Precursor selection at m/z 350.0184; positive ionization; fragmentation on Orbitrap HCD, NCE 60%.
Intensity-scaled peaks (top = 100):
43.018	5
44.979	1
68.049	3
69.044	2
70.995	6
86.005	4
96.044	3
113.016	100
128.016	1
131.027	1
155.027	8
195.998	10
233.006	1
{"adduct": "[M+H]+", "formula": "C15H12ClN3OS2", "groups": "amide; thioether; benzene ring; pyridine; thiazole; aryl chloride", "smiles": "CC(=O)Nc1nc(CSc2ccnc3cc(Cl)ccc23)cs1"}
